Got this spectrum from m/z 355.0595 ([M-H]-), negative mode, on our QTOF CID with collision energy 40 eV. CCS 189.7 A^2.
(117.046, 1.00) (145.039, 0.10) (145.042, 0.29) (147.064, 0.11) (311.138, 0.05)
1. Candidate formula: C17H13ClN4O3
2. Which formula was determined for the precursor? C17H12ClN4O3-
3. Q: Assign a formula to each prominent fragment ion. 145.039 C8H5N2O-; 117.046 C7H5N2-
4. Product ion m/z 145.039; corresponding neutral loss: C9H7ClN2O2
5. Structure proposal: CNC(=O)c1cc(NC(=O)c2cnc3ccccn3c2=O)ccc1Cl
6. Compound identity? N-[4-chloro-3-(methylcarbamoyl)phenyl]-4-oxo-4H-pyrido[1,2-a]pyrimidine-3-carboxamide
